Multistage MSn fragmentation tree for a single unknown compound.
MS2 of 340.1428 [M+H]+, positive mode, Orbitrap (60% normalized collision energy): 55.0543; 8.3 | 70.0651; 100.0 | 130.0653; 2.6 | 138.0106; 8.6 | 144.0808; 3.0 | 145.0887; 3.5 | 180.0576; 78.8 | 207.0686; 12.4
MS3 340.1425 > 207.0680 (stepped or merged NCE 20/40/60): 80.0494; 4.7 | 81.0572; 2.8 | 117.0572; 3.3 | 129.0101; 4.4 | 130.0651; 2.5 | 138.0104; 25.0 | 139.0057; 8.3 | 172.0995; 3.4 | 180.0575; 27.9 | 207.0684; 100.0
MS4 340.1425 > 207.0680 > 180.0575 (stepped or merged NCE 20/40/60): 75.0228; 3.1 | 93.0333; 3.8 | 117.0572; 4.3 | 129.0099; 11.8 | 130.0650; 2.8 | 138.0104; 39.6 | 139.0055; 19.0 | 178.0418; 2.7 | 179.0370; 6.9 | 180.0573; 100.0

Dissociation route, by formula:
C16H23ClN3O3+ -(C5H11NO3)-> C11H12ClN2+ -(CHN)-> C10H11ClN+
1. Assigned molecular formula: C16H22ClN3O3
2. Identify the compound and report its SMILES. CCC(CO)NC(=O)NC1CCCN(c2ccccc2Cl)C1=O
